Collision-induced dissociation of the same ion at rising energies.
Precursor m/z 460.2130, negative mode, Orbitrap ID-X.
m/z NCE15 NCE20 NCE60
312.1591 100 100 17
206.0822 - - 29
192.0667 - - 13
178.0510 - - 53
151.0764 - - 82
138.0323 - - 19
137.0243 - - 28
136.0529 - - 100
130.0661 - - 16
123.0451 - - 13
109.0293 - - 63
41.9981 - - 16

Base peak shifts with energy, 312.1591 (C19H22NO3-) first, then 136.0529 (C8H8O2-) at the top of the ramp.
Q: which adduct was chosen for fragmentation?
[M-H]-
Which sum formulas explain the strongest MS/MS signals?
312.1591 C19H22NO3-; 206.0822 C11H12NO3-; 192.0667 C10H10NO3-; 151.0764 C9H11O2-; 136.0529 C8H8O2-; 130.0661 C9H8N-; 41.9981 CNO-
Predicted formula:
C28H31NO5
Q: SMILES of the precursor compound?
COc1cc(C(=O)N(CCCc2ccccc2)Cc2ccc(CC(=O)O)cc2)cc(OC)c1C
